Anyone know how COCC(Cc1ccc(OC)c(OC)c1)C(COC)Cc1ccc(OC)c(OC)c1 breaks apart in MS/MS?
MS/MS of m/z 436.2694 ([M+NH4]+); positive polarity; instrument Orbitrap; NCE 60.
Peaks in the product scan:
**BIG PEAKS (> 30 %)** 151.0752
**MID-SIZE PEAKS (5–30 %)** 107.0489 136.0518 177.0912
**SMALL PEAKS (≤ 5 %)** 91.0540 108.0567 163.0753 165.0911
